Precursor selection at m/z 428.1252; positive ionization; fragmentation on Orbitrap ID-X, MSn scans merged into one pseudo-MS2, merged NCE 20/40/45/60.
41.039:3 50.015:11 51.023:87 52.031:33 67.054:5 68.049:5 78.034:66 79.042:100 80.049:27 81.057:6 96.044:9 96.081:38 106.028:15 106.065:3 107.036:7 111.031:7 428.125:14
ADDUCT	[M+H]+
NEUTRAL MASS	427.1177
CANDIDATE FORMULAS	C14H26N3O8PS (+0.2 ppm), C19H20F3N3O3S (+0.4 ppm), C12H26ClF3N5O2PS (-1.5 ppm), C11H24F2N3O10P (+2.8 ppm); 111 CHNOPSFCl formulas within 5 ppm
FORMULA	C19H20F3N3O3S
PRECURSOR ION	C19H21F3N3O3S+
FRAGMENTS	96.081 C6H10N+; 79.042 C5H5N+; 78.034 C5H4N+; 52.031 C4H4+; 51.023 C4H3+
SMILES	O=C(c1ccncc1)N1CCC(CNS(=O)(=O)c2ccc(C(F)(F)F)cc2)CC1
